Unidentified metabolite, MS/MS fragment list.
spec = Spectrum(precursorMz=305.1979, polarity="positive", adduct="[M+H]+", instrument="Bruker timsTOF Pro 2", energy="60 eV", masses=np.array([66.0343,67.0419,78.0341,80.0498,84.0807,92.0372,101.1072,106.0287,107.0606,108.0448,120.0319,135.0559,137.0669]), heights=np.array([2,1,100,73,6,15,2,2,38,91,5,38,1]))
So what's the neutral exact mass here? 304.1899
The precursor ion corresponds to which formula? C16H25N4O2+
Fragment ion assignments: 135.0559 C7H7N2O+; 120.0319 C6H4N2O+; 108.0448 C6H6NO+; 107.0606 C6H7N2+; 92.0372 C5H4N2+; 84.0807 C5H10N+; 80.0498 C5H6N+; 78.0341 C5H4N+
Peak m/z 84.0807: C5H10N+
Lost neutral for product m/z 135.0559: C9H18N2O
Empirical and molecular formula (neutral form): C16H24N4O2
Degrees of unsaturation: 7
Moieties: amide; aniline nitrogen; pyridine; pyrrolidine
Identify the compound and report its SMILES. O=C(NC1CN(C(=O)c2cccnc2NC)CC1C)C(C)C
